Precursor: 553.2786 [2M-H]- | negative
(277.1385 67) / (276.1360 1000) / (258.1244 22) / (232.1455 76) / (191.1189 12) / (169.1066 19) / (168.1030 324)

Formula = C14H19N3O3
Smiles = Cc1[nH]ncc1C(=O)N1C(C(=O)O)CC2CCCCC21
Name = 1-(5-methyl-1H-pyrazole-4-carbonyl)-octahydro-1H-indole-2-carboxylic acid
Instrument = Bruker timsTOF Pro 2
Collision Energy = 20/40/60 eV combined
Ccs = 284.3
